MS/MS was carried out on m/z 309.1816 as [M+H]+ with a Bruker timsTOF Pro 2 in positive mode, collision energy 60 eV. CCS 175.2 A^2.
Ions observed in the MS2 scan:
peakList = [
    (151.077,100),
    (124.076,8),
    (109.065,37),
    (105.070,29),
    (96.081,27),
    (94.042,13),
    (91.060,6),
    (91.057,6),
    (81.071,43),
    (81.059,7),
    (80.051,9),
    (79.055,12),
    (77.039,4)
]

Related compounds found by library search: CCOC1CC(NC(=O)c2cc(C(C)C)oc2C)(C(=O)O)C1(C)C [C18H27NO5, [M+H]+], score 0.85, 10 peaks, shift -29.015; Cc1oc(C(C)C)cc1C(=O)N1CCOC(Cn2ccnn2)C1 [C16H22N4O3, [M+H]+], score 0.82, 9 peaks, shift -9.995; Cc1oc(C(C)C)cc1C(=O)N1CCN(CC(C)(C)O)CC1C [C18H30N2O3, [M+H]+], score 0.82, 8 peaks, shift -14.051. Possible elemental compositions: C16H30ClFS (+0.8 ppm), C13H25FN2O5 (-1.4 ppm), C16H24N2O4 (+2.3 ppm); 22 CHNOPSFCl formulas within 10 ppm. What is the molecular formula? C16H24N2O4. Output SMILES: c1c(C(C)C)oc(C)c1C(=O)N1CCCC(O)(CC(N)=O)C1.
